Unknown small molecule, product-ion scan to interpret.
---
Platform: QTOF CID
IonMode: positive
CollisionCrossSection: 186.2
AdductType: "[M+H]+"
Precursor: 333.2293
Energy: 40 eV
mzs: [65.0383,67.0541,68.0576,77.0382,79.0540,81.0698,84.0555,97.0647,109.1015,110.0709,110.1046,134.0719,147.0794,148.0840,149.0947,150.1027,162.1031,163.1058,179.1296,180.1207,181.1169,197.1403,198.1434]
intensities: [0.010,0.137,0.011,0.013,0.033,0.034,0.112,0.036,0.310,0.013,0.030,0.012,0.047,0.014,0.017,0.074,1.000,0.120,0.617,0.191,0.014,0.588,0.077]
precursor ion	C18H29N4O2+
fragments	197.1403 C9H17N4O+, 179.1296 C9H15N4+, 162.1031 C9H12N3+
formula	C18H28N4O2
rdbe	7
smiles	Cn1cnnc1C1CC(O)C(CNC(=O)C2CCC3(CC2)CC3)C1
name	N-{[(1R,2R,4S)-2-hydroxy-4-(4-methyl-4H-1,2,4-triazol-3-yl)cyclopentyl]methyl}spiro[2.5]octane-6-carboxamide
